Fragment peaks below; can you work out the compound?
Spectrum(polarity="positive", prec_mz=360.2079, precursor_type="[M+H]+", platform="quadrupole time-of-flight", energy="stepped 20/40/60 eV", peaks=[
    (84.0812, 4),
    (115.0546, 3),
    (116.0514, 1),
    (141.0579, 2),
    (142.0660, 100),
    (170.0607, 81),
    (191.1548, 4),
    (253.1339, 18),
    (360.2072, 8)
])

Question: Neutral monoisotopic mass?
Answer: 359.1998
Question: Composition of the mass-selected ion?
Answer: C23H26N3O+
Question: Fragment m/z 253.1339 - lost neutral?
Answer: C7H9N
Question: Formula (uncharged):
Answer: C23H25N3O
Question: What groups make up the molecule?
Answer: amide; aniline nitrogen; benzene ring; pyridine; pyrrolidine
Question: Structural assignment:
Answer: CN(CC1CCCN1C(=O)Cc1cccc2cccnc12)c1ccccc1
